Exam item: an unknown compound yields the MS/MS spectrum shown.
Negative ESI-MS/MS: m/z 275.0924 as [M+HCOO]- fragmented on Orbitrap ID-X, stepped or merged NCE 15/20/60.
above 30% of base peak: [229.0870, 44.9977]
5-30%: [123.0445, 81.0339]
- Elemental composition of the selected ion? C15H15O5-
- What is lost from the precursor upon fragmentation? CH2O2 (formic acid from the adduct) to 229.0870
- Molecular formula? C14H14O3
- What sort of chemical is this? Phenylpropanoids and polyketides > Stilbenes
- To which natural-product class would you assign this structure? Shikimates and Phenylpropanoids / Stilbenoids / Monomeric stilbenes
- What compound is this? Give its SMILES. Oc1ccc(CCc2cc(O)cc(O)c2)cc1
- Title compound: Dihydroresveratrol
- Found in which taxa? Hydrangea serrata, Hydrangea macrophylla
